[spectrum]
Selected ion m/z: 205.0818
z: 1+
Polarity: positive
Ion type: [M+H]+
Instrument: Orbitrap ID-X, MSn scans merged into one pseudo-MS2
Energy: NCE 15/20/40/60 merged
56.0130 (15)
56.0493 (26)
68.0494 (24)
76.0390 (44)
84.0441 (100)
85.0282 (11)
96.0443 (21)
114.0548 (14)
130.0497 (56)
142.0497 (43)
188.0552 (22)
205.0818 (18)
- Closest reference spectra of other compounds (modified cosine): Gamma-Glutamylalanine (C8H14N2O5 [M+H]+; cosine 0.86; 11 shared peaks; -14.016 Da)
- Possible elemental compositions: C7H12N2O5 (-0.5 ppm), C13H10F2 (-2.6 ppm), C10H17ClS (+2.8 ppm), C8H16N2S2 (-4.7 ppm)
- Determine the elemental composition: C7H12N2O5
- MS2 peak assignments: 130.0497 C5H8NO3+; 84.0441 C4H6NO+; 76.0390 C2H6NO2+
- What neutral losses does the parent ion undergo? C2H5NO2 (glycine) to 130.0497; C5H7NO3 (pyroglutamic acid) to 76.0390
- Molecule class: Carboxylic acids and derivatives
- Biosynthetic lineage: Amino acids and Peptides / Small peptides / Dipeptides
- What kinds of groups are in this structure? carboxylic acid, amide, primary amine
- What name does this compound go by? gamma-Glu-Gly
- 2D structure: C(=O)(O)C(N)CCC(=O)NCC(=O)O
